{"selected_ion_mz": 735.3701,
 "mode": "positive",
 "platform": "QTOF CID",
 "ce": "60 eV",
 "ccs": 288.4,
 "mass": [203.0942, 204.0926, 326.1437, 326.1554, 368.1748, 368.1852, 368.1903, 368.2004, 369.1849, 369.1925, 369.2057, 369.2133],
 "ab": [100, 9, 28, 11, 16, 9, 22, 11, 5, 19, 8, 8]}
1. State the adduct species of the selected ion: [2M+H]+
2. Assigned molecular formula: C20H22FN5O
3. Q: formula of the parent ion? C40H45F2N10O2+
4. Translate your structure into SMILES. CC(C)n1ncc2cc(NC(=O)NC3CC(c4ccc(F)cc4)C3)cnc21
